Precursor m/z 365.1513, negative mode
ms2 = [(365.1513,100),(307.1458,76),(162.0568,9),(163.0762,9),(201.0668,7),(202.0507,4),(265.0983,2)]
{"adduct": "[M-H]-", "candidate_formulas": "C21H22N2O4 (+1.7 ppm), C10H23F4N6O2P (+8.1 ppm), C11H26N8O2S2 (-9.4 ppm); 80 CHNOPSFCl formulas within 10 ppm", "formula": "C21H22N2O4", "smiles": "CC1(C)Cc2cccc(OCC(=O)Nc3ccc4c(c3)NC(=O)CC4)c2O1", "name": "2-[(2,2-dimethyl-2,3-dihydro-1-benzofuran-7-yl)oxy]-N-(2-oxo-1,2,3,4-tetrahydroquinolin-7-yl)acetamide", "instrument": "Bruker timsTOF Pro 2", "collision_energy": "20 eV", "ccs": "198.6"}
